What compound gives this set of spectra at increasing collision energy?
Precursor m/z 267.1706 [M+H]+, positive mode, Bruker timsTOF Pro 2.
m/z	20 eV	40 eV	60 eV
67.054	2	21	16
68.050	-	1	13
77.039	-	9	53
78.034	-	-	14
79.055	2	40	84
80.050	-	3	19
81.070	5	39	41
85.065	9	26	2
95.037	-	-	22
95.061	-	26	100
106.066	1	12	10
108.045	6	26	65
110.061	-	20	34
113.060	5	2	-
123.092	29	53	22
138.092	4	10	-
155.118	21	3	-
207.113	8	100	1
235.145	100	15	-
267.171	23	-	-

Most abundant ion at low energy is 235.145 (C13H19N2O2+); at high energy it is 95.061 (C5H7N2+).
1. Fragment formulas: 235.145 C13H19N2O2+, 207.113 C11H15N2O2+, 155.118 C8H15N2O+, 123.092 C7H11N2+, 108.045 C6H6NO+, 95.061 C5H7N2+, 95.037 C5H5NO+, 85.065 C5H9O+
2. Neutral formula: C14H22N2O3
3. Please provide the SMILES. COCCC1(c2noc(C3CCOCC3)n2)CCC1
4. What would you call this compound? 3-[1-(2-methoxyethyl)cyclobutyl]-5-(oxan-4-yl)-1,2,4-oxadiazole
